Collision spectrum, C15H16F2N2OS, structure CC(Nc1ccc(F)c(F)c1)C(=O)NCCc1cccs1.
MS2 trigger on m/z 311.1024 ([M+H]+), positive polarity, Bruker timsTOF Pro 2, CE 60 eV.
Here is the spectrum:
(156.062,100) (C8H8F2N+)
(109.045,44) (C7H6F+)
(114.028,37) (C6H4F2+)
(111.027,31) (C6H7S+)
(154.047,27) (C8H6F2N+)
(128.031,27) (C6H4F2N+)
(127.036,20) (C7H5F2+)
(129.039,18)
(113.020,17) (C6H3F2+)
(136.056,17) (C8H7FN+)
(101.020,12)
(135.048,11) (C8H6FN+)
